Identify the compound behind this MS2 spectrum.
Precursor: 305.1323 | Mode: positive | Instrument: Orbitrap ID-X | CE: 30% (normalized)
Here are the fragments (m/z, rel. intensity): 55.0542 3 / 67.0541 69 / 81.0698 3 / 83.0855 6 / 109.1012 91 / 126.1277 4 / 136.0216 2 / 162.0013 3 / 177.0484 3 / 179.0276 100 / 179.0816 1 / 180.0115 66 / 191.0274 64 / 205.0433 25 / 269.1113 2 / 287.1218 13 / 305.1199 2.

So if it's [M+H]+, the molecule itself is 305.1323 - 1.0073 = 304.1250 Da.
Only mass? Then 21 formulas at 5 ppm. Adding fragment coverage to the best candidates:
C7H22FN6O2PS +1.2 ppm, 79%
C16H20N2O2S +1.6 ppm, 100%
C15H22ClFO3 +2.9 ppm, 82%
In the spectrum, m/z 126.1277 is attributed to C8H16N+ from C16H20N2O2S, which C15H22ClFO3 cannot reproduce.
Scoring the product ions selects C16H20N2O2S (mass error +1.6 ppm, RDBE 8).
Taking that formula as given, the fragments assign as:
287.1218 C16H19N2OS+, loss of water (H2O)
205.0433 C10H9N2OS+, loss of C6H12O
191.0274 C9H7N2OS+, loss of C7H14O
179.0276 C8H7N2OS+, loss of C8H14O
126.1277 C8H16N+, loss of C8H5NO2S
109.1012 C8H13+, loss of C8H8N2O2S
83.0855 C6H11+, loss of C10H10N2O2S
67.0541 C5H7+, loss of C11H14N2O2S
55.0542 C4H7+, loss of C12H14N2O2S
Structural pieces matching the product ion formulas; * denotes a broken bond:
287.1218 *C(CNC(=O)c1nc2ccccc2s1)C1CCCCC1
205.0433 *C(*)CNC(=O)c1nc2ccccc2s1
191.0274 *CNC(=O)c1nc2ccccc2s1
179.0276 *NC(=O)c1nc2ccccc2s1
So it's O=C(NCC(O)C1CCCCC1)c1nc2ccccc2s1, which fits C16H20N2O2S.
